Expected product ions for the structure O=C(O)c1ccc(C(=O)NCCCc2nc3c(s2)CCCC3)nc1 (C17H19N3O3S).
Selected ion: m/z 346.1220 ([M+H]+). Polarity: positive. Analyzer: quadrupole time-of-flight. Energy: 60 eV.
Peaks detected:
DOMINANT [>30%] at m/z 152.0535	180.0848.
INTERMEDIATE [5-30%] at m/z 77.0395	79.0553	122.0243.
MINOR [<5%] at m/z 85.0114	111.0271	113.0426	118.0658	150.0380	178.0696	189.0665.
Ion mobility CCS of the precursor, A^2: 185.7
